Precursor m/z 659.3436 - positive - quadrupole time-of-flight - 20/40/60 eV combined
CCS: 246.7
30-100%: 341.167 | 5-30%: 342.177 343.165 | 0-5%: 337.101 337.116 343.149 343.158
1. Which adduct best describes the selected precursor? [2M+Na]+
2. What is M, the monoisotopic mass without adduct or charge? 318.1766
3. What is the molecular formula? C18H26N2OS
